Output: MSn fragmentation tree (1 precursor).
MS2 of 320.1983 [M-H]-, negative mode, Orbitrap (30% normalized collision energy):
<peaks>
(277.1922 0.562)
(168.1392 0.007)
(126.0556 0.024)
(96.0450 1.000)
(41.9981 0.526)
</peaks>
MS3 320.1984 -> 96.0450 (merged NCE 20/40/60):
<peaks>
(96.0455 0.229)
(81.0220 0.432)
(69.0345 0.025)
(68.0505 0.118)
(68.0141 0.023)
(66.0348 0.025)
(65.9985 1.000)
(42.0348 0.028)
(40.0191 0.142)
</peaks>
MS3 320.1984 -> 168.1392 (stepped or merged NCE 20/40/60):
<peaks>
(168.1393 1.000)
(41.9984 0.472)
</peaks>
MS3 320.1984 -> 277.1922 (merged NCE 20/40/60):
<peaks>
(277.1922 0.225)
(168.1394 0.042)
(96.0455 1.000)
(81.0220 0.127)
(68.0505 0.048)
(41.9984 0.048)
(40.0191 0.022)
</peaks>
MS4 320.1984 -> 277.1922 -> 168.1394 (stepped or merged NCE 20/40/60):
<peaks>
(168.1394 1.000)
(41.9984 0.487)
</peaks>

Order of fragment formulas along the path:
C17H26N3O3- -(C12H20N2O2)-> C5H6NO-
C17H26N3O3- -(C7H8N2O2)-> C10H18NO-
C17H26N3O3- -(CHNO)-> C16H25N2O2- -(C6H7NO)-> C10H18NO-
1. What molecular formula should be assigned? C17H27N3O3
2. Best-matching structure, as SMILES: CCn1cc(CNC(=O)CCCC2CCCCC2)c(=O)[nH]c1=O
3. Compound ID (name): 4-cyclohexyl-N-[(1-ethyl-2,4-dioxo-1,2,3,4-tetrahydropyrimidin-5-yl)methyl]butanamide
